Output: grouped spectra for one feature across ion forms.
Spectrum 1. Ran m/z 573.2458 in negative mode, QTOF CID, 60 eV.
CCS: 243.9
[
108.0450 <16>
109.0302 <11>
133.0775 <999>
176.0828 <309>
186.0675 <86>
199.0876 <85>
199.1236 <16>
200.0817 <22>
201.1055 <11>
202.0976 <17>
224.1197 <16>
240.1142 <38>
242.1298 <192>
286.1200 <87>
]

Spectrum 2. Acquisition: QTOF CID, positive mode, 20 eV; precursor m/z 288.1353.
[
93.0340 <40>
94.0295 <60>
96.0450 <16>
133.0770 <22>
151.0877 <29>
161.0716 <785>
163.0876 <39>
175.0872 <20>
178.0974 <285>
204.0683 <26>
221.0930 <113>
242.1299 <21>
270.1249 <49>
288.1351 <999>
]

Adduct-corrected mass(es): 287.1265 from 573.2458 as [2M-H]-; 287.1280 from 288.1353 as [M+H]+.
- Top-ranked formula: C15H17N3O3
- What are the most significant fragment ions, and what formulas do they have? from the [2M-H]- precursor, 286.1200 C15H16N3O3-, 242.1298 C14H16N3O-, 186.0675 C10H8N3O-, 176.0828 C9H10N3O-, 133.0775 C8H9N2-
- 2D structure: Cc1nc(C2CC2)ncc1C(=O)NC1CC2(C(=O)O)CC12
